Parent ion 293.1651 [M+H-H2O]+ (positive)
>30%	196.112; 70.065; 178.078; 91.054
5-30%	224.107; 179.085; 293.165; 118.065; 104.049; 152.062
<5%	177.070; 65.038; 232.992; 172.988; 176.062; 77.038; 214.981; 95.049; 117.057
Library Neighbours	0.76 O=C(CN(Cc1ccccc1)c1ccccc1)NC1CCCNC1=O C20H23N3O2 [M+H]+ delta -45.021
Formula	C19H22N2O2
Fragments	224.107 C15H14NO+; 196.112 C14H14N+; 179.085 C14H11+; 178.078 C14H10+; 118.065 C8H8N+; 104.049 C7H6N+; 91.054 C7H7+; 70.065 C4H8N+
Diagnostic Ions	91.054 = benzyl/tropylium, 77.038 = phenyl, 70.065 = pyrrolinium (proline/pyrrolidine immonium)
Smiles	O=C(NC(c1ccccc1)C(O)c1ccccc1)C1CCCN1
Instrument	Orbitrap ID-X, MSn scans merged into one pseudo-MS2
Collision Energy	NCE 15/20/40/60 merged
